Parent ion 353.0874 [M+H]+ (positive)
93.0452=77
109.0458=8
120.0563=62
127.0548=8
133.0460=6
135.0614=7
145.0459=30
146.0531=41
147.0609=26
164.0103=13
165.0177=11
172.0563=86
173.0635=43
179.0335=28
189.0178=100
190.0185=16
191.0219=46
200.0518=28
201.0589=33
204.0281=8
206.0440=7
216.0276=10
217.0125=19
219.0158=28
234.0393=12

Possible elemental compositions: C18H13FN4OS (+2.0 ppm), C10H14F6N4OS (+2.5 ppm), C13H21Cl2F3O3 (-5.3 ppm), C16H17ClN2O5 (-7.0 ppm), C16H23Cl2FOS (-8.4 ppm); 126 CHNOPSFCl formulas within 10 ppm. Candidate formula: C18H13FN4OS. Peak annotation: 109.0458 C7H6F+, 93.0452 C5H5N2+. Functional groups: benzene ring; thiophene; pyrimidine; aryl fluoride. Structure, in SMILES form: Cc1ccnc(-c2nc3sc(C)c(-c4ccc(F)cc4)c3c(=O)[nH]2)n1. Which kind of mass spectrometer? Bruker timsTOF Pro 2. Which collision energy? 60 eV. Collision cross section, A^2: 182.4.
